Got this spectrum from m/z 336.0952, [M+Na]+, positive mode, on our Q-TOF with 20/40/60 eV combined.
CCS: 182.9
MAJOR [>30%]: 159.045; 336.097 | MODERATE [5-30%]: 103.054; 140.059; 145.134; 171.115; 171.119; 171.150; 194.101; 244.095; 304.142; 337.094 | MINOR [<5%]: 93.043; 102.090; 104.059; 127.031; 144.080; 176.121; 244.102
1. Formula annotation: C16H15N3O4
2. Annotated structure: Cc1cccc2cc(C(=O)N3CCOCC3c3ncon3)oc12
